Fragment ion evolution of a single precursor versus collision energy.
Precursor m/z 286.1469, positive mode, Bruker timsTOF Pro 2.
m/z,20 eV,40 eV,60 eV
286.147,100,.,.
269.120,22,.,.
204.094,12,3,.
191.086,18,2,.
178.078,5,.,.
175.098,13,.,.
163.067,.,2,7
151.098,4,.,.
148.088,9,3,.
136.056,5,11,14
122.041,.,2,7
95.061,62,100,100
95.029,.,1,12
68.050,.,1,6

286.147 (C15H17FN5+) is most intense at low collision energy but is overtaken by 95.061 (C5H7N2+) at high collision energy.
adduct: [M+H]+
fragments: 269.120 C15H14FN4+, 204.094 C11H11FN3+, 175.098 C9H11N4+, 95.061 C5H7N2+, 95.029 C6H4F+
formula: C15H16FN5
smiles: Cc1c(NCc2ccnn2C)cnn1-c1ccccc1F
